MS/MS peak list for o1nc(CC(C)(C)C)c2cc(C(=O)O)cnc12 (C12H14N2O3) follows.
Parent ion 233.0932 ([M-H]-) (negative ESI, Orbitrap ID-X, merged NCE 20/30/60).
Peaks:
m/z (Th),Relative intensity
233.092,0.62
189.103,1.00
134.012,0.05
132.033,0.04
118.017,0.64
92.014,0.05
65.998,0.04
65.003,0.12
64.019,0.03
41.998,0.58
